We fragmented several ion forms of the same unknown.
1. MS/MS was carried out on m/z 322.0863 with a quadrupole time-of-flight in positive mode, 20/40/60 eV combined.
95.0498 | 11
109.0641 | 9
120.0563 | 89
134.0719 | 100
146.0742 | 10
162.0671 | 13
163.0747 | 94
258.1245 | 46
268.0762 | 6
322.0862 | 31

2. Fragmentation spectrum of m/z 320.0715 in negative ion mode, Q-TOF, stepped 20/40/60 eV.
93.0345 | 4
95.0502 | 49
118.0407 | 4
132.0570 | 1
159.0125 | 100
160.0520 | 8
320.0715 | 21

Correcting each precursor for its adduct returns 321.0790 from 322.0863 as [M+H]+, 321.0788 from 320.0715 as [M-H]-.
- Which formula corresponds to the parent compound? C14H15N3O4S
- Main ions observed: from the [M+H]+ precursor, 268.0762 C11H14N3O3S+; 162.0671 C8H8N3O+; 134.0719 C7H8N3+; 120.0563 C6H6N3+; 95.0498 C6H7O+
- Identify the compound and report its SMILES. n1cccc2c1N(S(=O)(=O)c1cc(C)oc1C)CCC(=O)N2
